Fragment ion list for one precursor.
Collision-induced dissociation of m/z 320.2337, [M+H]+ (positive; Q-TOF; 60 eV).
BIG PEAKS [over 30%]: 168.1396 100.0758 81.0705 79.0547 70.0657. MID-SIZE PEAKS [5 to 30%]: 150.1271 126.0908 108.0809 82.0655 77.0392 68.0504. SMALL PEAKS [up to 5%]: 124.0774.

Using [M+H]+, the arithmetic 320.2337 - 1.0073 gives 319.2264 Da for M.
11 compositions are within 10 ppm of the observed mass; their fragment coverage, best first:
C18H29N3O2 +1.4 ppm, 99%
C11H26FN9O +6.2 ppm, 97%
C14H25N9 +9.8 ppm, 87%
C11H29N9S -0.8 ppm, 86%
C13H27F2N7 -10.0 ppm, 85%
Best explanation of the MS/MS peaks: C18H29N3O2 (+1.4 ppm, RDBE 6).
Candidate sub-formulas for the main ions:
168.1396 C10H18NO+, loss of C8H12N2O
150.1271 C10H16N+, loss of C8H14N2O2
126.0908 C7H12NO+, loss of C11H18N2O
108.0809 C7H10N+, loss of C11H20N2O2
100.0758 C5H10NO+, loss of C13H20N2O
81.0705 C6H9+, loss of C12H21N3O2
79.0547 C6H7+, loss of C12H23N3O2
70.0657 C4H8N+, loss of C14H22N2O2; pyrrolinium (proline/pyrrolidine immonium)
68.0504 C4H6N+, loss of C14H24N2O2
Product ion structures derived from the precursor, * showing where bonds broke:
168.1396 *C1CCN(C2CCCCC2O)C1
150.1271 *C1CCN(C2CCCCC2*)C1
81.0705 *C1CCCCC1*
79.0547 *C1CCCCC1*
Taken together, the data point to CN(C)Cc1cc(OC2CCN(C3CCCCC3O)C2)ccn1 (C18H29N3O2).
